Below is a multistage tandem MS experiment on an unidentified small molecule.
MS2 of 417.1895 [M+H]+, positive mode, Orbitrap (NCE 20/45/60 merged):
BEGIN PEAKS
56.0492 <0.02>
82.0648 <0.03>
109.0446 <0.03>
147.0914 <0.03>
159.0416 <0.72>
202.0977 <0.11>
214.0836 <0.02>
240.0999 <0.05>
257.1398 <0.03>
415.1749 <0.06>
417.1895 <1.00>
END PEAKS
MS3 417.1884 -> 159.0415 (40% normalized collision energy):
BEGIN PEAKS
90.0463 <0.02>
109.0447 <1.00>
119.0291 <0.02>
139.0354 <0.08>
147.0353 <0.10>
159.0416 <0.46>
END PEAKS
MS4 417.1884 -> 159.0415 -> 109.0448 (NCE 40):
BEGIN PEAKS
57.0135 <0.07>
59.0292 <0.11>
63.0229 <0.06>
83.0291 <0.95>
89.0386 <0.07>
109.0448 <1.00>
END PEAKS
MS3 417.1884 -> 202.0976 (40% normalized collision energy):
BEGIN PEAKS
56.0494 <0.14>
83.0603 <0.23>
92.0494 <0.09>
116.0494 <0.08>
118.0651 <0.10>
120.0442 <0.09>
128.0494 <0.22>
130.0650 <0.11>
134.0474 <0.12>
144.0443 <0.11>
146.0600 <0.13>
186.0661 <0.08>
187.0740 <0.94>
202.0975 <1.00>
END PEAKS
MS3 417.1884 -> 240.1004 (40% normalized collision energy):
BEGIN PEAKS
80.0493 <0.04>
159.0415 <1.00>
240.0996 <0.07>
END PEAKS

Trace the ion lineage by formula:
C22H24F3N4O+ -(C14H18N4O)-> C8H6F3+ -(CF2)-> C7H6F+
C22H24F3N4O+ -(C11H12F3N)-> C11H12N3O+
C22H24F3N4O+ -(C9H11N3O)-> C13H13F3N+
Formula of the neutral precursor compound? C22H23F3N4O
Canonical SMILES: Cn1nc(C2CCN(Cc3cccc(C(F)(F)F)c3)CC2)n(-c2ccccc2)c1=O
